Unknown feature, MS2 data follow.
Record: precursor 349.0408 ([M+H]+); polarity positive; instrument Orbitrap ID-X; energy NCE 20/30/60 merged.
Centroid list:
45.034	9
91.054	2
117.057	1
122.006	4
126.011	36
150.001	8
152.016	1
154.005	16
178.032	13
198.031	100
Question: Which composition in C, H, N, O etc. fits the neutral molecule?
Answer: C16H13ClN2O3S
Question: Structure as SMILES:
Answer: O=C(Nc1ccc(Cl)cc1)OCCSc1nc2ccccc2o1
